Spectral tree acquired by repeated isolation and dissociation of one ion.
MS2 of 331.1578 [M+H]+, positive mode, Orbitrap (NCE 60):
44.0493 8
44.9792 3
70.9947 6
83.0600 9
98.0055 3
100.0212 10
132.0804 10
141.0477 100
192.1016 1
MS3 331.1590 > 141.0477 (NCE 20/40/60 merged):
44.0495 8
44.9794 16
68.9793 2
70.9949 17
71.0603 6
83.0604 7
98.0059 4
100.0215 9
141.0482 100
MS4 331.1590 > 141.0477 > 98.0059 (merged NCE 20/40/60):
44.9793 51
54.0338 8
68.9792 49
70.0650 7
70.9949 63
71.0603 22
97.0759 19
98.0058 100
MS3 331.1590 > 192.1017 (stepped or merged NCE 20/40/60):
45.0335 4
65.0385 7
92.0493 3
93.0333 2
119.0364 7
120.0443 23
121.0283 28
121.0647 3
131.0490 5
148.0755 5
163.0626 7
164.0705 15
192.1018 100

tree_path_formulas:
C17H23N4OS+ -(C11H14N2O)-> C6H9N2S+ -(C2H5N)-> C4H4NS+
1. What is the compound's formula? C17H22N4OS
2. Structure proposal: CNC(=O)C1Cc2ccccc2CN1Cc1cnc(N(C)C)s1
